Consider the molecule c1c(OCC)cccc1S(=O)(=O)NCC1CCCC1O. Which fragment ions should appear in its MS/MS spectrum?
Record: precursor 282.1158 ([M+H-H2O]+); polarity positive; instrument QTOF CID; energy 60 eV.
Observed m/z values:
65.038:6 77.040:100 78.048:21 79.054:54 79.058:17 81.071:21 91.054:57 92.026:32 97.089:16 121.067:19 141.003:6 185.051:2
CCS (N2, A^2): 164.1
